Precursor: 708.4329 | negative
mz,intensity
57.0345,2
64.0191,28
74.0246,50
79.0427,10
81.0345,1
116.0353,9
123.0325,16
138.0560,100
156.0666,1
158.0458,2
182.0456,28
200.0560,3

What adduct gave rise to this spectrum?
[M-H]-
Neutral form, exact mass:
709.4401
Formula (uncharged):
C38H63NO11
Precursor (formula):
C38H62NO11-
Key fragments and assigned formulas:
182.0456 C8H8NO4-, 138.0560 C7H8NO2-, 123.0325 C6H5NO2-, 74.0246 C2H4NO2-, 64.0191 C4H2N-
Determine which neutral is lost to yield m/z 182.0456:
C30H54O7
Structural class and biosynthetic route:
Terpenoids > Triterpenoids > Lanostane, Tirucallane and Euphane triterpenoids
Give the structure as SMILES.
CC(O)(CC(=O)NCC(=O)O)CC(=O)OC1C(O)CC2(C)C3=C(CCC2C1(C)C)C1(C)CCC(C(CO)CCC(O)C(C)(C)O)C1(C)C(O)C3
Name:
Fasciculic acid C
Instrument:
Orbitrap ID-X, MSn scans merged into one pseudo-MS2
Energy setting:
NCE 20/30/40/60 merged
